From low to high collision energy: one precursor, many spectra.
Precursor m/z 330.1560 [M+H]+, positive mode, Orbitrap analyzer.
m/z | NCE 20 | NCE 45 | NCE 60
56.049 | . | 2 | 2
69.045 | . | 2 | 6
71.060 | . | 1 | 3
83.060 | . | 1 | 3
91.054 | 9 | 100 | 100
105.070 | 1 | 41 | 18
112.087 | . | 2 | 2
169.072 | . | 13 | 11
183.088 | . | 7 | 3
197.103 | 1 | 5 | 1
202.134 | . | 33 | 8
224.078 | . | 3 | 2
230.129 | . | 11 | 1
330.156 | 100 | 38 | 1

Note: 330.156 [C16H20N5O3+] is the top peak at low CE, replaced by 91.054 [C7H7+] once the energy is high.
Fragment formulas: 169.072 C6H9N4O2+; 105.070 C8H9+; 91.054 C7H7+. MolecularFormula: C16H19N5O3. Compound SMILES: COc1nc(OC)nc(N2CCN(Cc3ccccc3)C(=O)C2)n1.
